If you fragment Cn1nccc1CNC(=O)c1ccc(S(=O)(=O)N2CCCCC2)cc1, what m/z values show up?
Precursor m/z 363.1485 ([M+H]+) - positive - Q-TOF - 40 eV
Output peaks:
+++ (over 30%) at m/z 84.0814 [C5H10N+] 95.0610 [C5H7N2+].
++ (5 to 30%) at m/z 83.0611 [C4H7N2+] 188.1074 214.0980 [C12H12N3O+] 215.1058 252.0697 [C12H14NO3S+].
+ (up to 5%) at m/z 186.1030 [C11H12N3+] 363.1498 [C17H23N4O3S+].
CCS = 200.4
